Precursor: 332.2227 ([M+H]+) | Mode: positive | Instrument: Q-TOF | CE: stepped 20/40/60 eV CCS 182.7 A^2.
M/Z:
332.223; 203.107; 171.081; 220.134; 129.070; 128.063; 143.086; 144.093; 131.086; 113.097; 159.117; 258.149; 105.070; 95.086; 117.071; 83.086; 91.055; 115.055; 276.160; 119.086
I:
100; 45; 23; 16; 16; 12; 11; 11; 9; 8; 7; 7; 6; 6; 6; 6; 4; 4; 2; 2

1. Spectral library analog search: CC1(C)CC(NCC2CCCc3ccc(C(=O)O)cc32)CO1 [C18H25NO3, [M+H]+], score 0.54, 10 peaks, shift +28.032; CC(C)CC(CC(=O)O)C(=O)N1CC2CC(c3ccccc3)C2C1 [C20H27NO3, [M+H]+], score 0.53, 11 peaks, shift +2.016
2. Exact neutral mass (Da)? 331.2147
3. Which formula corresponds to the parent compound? C20H29NO3
4. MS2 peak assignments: 220.134 C13H18NO2+; 203.107 C13H15O2+; 171.081 C12H11O+; 144.093 C11H12+; 143.086 C11H11+; 131.086 C10H11+; 129.070 C10H9+; 128.063 C10H8+
5. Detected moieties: ester, methoxy, secondary amine, benzene ring
6. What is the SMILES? CCC1CC(NCC2CCCc3ccc(C(=O)OC)cc32)CCO1
